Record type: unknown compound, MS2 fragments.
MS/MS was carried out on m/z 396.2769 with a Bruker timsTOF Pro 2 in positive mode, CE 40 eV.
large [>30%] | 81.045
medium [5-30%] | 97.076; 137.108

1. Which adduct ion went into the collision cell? [M+H]+
2. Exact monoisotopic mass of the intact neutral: 395.2685
3. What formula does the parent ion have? C23H34N5O+
4. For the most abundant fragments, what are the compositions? 137.108 C8H13N2+; 97.076 C5H9N2+; 81.045 C4H5N2+
5. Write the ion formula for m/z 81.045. C4H5N2+
6. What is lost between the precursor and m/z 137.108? C15H21N3O
7. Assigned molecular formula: C23H33N5O
8. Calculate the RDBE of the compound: 10
9. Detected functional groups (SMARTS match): amide, tertiary amine, benzene ring, piperazine, pyrazole
10. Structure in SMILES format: CC(C)(C)n1cc(CN2CCN(CC(=O)N3CCCc4ccccc43)CC2)cn1
